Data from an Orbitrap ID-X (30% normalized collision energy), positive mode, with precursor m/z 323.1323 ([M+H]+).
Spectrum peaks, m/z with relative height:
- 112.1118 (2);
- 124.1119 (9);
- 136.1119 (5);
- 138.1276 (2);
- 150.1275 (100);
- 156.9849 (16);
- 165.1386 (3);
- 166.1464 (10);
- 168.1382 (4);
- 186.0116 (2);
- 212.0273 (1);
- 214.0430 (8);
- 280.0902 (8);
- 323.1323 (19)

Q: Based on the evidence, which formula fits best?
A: C17H20ClFN2O
Q: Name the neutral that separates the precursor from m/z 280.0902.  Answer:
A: C2H5N
Q: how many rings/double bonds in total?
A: 8
Q: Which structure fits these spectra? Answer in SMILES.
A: O=C(c1ccc(F)cc1Cl)N1CC(N2CC3CCCC3C2)C1
